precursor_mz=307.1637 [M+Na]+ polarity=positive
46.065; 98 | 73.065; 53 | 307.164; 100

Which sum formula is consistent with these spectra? C14H24N2O4
Main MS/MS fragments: 73.065 C4H9O+; 46.065 C2H8N+
What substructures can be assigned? amide; alcohol; piperidine
Compound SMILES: CC(O)(CO)CNC(=O)C1CCCN(C(=O)C2CC2)C1
What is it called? 1-cyclopropanecarbonyl-N-(2,3-dihydroxy-2-methylpropyl)piperidine-3-carboxamide
MS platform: Orbitrap ID-X
Which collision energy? 20% (normalized)
